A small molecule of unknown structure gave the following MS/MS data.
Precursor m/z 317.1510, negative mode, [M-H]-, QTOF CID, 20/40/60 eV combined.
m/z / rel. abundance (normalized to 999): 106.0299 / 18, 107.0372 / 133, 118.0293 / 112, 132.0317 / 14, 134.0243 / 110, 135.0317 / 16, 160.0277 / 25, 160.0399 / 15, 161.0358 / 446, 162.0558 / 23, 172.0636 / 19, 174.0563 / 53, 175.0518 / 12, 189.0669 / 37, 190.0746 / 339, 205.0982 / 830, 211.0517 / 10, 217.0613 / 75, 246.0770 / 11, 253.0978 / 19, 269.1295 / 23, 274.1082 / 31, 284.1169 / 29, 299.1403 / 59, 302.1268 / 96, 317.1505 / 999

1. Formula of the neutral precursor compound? C17H22N2O4
2. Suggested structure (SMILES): COc1ccc(NC(=O)CC2CCCO2)c(C(=O)NC2CC2)c1
